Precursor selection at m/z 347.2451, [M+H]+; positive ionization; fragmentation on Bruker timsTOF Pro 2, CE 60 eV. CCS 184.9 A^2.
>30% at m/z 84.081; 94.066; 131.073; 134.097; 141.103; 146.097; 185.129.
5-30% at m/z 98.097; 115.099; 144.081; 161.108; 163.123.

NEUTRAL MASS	346.2369
FORMULA	C19H30N4O2
GROUPS	tertiary amine, urea, pyridine, morpholine, pyrrolidine
SMILES	Cc1cccc(C2CCCN2C(=O)NCCN2CCOC(C)(C)C2)n1
